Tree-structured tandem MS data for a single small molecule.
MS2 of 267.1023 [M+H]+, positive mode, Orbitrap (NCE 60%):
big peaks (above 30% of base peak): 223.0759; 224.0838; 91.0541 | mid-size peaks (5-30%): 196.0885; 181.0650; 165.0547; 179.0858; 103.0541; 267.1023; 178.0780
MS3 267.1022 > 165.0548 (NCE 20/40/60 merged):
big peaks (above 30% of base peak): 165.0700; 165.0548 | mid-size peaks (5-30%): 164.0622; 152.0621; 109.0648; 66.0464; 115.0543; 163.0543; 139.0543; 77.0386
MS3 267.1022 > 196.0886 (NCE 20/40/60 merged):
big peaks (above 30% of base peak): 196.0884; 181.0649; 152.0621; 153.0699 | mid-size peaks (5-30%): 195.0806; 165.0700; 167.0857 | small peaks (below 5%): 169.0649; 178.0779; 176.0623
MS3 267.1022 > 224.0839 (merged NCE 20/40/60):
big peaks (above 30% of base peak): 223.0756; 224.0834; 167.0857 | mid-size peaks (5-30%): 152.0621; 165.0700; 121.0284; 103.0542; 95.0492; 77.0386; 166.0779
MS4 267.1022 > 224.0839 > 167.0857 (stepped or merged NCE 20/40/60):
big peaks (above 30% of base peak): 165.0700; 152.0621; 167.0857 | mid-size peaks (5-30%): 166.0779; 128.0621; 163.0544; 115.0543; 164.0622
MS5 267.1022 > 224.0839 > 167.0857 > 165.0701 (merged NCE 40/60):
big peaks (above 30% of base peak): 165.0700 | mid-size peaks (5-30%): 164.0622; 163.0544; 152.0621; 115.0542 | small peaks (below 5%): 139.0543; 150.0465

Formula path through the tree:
C17H15O3+ -(C2H3O)-> C15H12O2+
1. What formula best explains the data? C17H14O3
2. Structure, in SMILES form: COc1cc(C)c2c(=O)c(-c3ccccc3)coc2c1
3. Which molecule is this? 5-Methyl-7-methoxyisoflavone
